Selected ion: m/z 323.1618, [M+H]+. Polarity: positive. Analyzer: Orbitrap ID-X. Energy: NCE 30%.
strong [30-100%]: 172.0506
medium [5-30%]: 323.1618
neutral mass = 322.1542
formula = C17H18N6O
fragments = 172.0506 C9H6N3O+
groups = amide; pyridine; piperidine; pyrazole
smiles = O=C(c1ccc(-n2cccn2)nc1)N1CCCC(c2ccn[nH]2)C1
